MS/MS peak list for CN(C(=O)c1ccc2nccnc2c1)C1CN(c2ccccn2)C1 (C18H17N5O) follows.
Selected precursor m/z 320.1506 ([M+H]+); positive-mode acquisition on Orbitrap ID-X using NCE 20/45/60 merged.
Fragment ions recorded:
320.1504, 100 C18H18N5O+; 133.0758, 81 C8H9N2+; 157.0394, 23 C9H5N2O+;
170.0713, 11 C10H8N3+; 96.0442, 11 C5H6NO+; 107.0602, 7 C6H7N2+;
134.0599, 5; 157.0513, 5
